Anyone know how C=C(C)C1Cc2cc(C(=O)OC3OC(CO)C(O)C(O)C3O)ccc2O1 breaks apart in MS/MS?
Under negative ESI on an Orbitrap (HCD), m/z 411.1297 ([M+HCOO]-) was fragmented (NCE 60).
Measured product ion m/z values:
strong (>30%): 44.998 [CHO2-]
medium (5-30%): 159.081 [C11H11O-] 203.071 [C12H11O3-]
